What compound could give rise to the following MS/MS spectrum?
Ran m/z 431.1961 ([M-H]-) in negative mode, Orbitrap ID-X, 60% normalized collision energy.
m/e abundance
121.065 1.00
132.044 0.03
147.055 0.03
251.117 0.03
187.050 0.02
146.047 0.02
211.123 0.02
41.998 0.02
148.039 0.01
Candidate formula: C26H28N2O4
Propose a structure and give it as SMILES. Cc1cccc(C)c1OCC(=O)Nc1cccc(NC(=O)COc2c(C)cccc2C)c1
